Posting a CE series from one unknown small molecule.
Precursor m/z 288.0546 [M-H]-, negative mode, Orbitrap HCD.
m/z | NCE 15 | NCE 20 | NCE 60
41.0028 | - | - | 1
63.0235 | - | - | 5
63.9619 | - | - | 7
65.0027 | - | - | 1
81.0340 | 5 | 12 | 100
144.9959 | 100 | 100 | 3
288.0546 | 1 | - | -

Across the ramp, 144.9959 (C5H5O3S-) is the base peak at the low end and 81.0340 (C5H5O-) at the high end.
Formula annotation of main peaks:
144.9959 C5H5O3S-, 81.0340 C5H5O-
Elemental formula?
C11H15NO6S
Connectivity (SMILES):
O=C(O)c1cc(S(=O)(=O)N2CC(O)(CC)C2)c(C)o1
